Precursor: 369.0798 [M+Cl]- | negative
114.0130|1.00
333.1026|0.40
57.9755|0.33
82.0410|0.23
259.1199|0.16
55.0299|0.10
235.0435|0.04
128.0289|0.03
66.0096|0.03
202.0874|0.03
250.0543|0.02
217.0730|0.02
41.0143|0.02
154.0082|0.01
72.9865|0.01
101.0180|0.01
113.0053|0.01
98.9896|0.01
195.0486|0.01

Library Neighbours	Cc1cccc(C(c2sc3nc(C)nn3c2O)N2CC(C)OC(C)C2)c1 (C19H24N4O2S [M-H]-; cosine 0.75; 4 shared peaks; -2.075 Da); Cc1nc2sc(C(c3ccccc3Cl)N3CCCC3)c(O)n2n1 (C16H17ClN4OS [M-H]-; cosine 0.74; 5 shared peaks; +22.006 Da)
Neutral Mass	334.1100
Formula	C15H18N4O3S
Fragments	333.1026 C15H17N4O3S-, 235.0435 C12H11O3S-, 114.0130 C3H4N3S-, 82.0410 C3H4N3-, 57.9755 CNS-
Rdbe	9
Name	isopropyl 3-({[(4-methyl-4H-1,2,4-triazol-3-yl)sulfanyl]acetyl}amino)benzoate
Smiles	CC(C)OC(=O)c1cccc(NC(=O)CSc2nncn2C)c1
Instrument	Orbitrap ID-X, MSn scans merged into one pseudo-MS2
Collision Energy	stepped or merged NCE 15/20/40/60
